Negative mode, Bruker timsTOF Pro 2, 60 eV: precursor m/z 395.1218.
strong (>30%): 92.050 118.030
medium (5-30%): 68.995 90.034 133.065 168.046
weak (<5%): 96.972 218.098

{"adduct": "[M+HCOO]-", "neutral_mass": "350.1242", "formula": "C18H17F3N2O2", "smiles": "c1cccc(C2CC(O)CN2C(=O)Cc2ccncc2)c1C(F)(F)F", "name": "1-{4-hydroxy-2-[2-(trifluoromethyl)phenyl]pyrrolidin-1-yl}-2-(pyridin-4-yl)ethan-1-one"}
